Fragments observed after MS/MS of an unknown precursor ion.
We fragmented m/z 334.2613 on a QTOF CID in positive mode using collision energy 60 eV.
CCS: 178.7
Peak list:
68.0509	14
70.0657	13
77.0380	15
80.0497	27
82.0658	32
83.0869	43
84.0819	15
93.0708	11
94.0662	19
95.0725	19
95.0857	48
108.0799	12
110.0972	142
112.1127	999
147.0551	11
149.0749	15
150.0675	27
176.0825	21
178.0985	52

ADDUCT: [M+H]+
NEUTRAL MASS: 333.2529
FRAGMENTS: 178.0985 C9H12N3O+; 112.1127 C7H14N+; 110.0972 C7H12N+; 95.0857 C7H11+; 83.0869 C6H11+
FORMULA: C18H31N5O
SMILES: CC1CC(CN2CCC(c3nc(C(=O)N(C)C)c[nH]3)CC2)CCN1
